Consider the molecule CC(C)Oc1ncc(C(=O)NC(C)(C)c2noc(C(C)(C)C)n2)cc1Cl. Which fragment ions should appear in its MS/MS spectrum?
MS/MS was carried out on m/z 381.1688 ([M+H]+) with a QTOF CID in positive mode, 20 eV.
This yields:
381.169/60 255.090/13 215.059/17 198.032/100 173.012/15 167.119/35 155.986/50
